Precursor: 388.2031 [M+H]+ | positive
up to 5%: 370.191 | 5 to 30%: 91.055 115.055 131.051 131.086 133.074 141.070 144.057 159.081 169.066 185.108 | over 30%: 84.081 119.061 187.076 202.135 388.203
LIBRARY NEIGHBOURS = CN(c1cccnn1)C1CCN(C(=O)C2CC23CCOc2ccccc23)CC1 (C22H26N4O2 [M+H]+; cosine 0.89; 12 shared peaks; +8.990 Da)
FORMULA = C24H25N3O2
PRECURSOR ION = C24H26N3O2+
FRAGMENTS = 202.135 C12H16N3+; 187.076 C12H11O2+; 141.070 C11H9+; 119.061 C7H7N2+; 84.081 C5H10N+
SMILES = O=C(C1CC12CCOc1ccccc12)N1CCCCC1c1nc2ccccc2[nH]1
NAME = 2-[1-({2,3-dihydrospiro[1-benzopyran-4,1'-cyclopropan]-3'-yl}carbonyl)piperidin-2-yl]-1H-1,3-benzodiazole
INSTRUMENT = Bruker timsTOF Pro 2
COLLISION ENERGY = stepped 20/40/60 eV
CCS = 195.0
